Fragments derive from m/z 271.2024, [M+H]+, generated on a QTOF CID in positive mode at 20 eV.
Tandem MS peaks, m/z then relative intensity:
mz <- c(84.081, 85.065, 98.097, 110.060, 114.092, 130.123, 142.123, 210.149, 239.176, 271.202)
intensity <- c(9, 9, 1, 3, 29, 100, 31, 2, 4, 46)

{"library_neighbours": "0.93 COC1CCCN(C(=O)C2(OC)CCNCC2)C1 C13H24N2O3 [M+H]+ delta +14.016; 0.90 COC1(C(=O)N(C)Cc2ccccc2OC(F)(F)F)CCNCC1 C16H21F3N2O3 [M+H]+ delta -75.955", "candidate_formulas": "C14H26N2O3 (+2.9 ppm), C12H23FN6 (-6.3 ppm), C14H26F4 (-7.2 ppm), C7H23FN8O2 (+8.6 ppm)", "formula": "C14H26N2O3", "smiles": "C1(OC)(C(=O)N2CCCC(OCC)C2)CCNCC1", "name": "3-ethoxy-1-(4-methoxypiperidine-4-carbonyl)piperidine"}
